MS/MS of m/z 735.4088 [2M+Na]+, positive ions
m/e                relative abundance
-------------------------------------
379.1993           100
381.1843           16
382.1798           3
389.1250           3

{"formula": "C21H28N2O3", "precursor_ion": "C42H56N4NaO6+", "instrument": "Bruker timsTOF Pro 2", "collision_energy": "20/40/60 eV combined", "ccs": "256.9"}
